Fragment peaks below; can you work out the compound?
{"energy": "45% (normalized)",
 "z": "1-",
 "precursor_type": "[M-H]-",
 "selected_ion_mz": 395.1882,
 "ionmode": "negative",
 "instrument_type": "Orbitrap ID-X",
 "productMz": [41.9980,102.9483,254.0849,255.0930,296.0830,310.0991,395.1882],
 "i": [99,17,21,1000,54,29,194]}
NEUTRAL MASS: 396.1962
PRECURSOR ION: C22H24FN4O2-
FRAGMENTS: 41.9980 CNO-
DIAGNOSTIC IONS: 41.9980 = cyanate
FORMULA: C22H25FN4O2
RDBE: 12
GROUPS: amide; lactam; tertiary amine; benzene ring; pyrrolidine; aryl fluoride
NAME: Toceranib
SMILES: C(CN1CCCC1)NC(=O)c1c(C)[nH]c(C=C2C(=O)Nc3ccc(F)cc32)c1C
